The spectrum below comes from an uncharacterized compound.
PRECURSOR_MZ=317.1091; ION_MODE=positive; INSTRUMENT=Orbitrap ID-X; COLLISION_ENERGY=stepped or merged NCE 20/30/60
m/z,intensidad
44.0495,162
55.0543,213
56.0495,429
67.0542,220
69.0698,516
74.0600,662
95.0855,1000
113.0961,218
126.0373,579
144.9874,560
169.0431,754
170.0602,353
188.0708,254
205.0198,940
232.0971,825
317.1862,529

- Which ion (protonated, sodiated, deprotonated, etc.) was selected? [M+H]+
- Identify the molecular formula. C14H21ClN2O2S
- Enter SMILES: CC1(C)CC(NC(=O)NCCc2ccc(Cl)s2)CCO1
